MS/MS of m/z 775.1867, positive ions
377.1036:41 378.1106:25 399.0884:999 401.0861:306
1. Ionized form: [2M+Na]+
2. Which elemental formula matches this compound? C19H18ClFN2O3
3. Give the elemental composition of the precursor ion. C38H36Cl2F2N4NaO6+
4. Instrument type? Bruker timsTOF Pro 2
5. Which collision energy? 20 eV
6. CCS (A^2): 262.0
